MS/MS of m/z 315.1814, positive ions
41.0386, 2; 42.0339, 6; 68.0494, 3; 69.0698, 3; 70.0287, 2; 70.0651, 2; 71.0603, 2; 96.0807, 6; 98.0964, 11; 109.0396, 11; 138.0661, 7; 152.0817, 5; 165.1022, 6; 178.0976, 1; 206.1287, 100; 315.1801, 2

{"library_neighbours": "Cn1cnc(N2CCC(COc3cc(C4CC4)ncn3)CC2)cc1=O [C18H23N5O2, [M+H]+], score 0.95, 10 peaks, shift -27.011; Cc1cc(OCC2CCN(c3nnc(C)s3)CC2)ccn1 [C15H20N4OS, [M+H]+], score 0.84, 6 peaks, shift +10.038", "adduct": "[M+H]+", "candidate_formulas": "C17H22N4O2 (-0.5 ppm), C14H26ClF3N2 (+1.5 ppm), C16H26O6 (+3.8 ppm), C10H19FN10O (+4.4 ppm); 16 CHNOPSFCl formulas within 5 ppm", "formula": "C17H22N4O2", "fragments": "206.1287 C11H16N3O+; 109.0396 C5H5N2O+; 98.0964 C6H12N+", "smiles": "Cc1cccnc1OCC1CCN(c2cc(=O)n(C)cn2)CC1", "instrument": "Orbitrap ID-X, MSn scans merged into one pseudo-MS2", "collision_energy": "merged NCE 15/20/40/60"}
